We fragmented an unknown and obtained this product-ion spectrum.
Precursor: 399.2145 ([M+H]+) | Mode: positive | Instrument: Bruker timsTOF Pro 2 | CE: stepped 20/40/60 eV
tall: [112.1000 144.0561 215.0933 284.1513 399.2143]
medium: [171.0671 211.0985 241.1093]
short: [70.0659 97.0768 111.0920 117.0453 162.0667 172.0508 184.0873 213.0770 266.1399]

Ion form [M+H]+; neutral M computed as 399.2145 - 1.0073 = 398.2072.
Elemental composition C20H26N6O3 (+1.5 ppm, RDBE 11), picked from 80 formulas within 10 ppm.
Which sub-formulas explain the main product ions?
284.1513 C15H18N5O+, loss of C5H9NO2
241.1093 C13H13N4O+, loss of C7H14N2O2
215.0933 C11H11N4O+, loss of C9H16N2O2
211.0985 C12H11N4+, loss of C8H16N2O3
171.0671 C9H7N4+, loss of C11H20N2O3
144.0561 C8H6N3+, loss of C12H21N3O3
112.1000 C6H12N2+, loss of C14H15N4O3
The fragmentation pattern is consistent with CC(C(=O)N1CCOCC1)N1CCN(C(=O)c2cc(-n3ccnc3)ccn2)CC1, formula C20H26N6O3.
